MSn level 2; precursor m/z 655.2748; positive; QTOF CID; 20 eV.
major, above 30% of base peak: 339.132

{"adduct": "[2M+Na]+", "neutral_mass": "316.1423", "formula": "C17H20N2O4"}
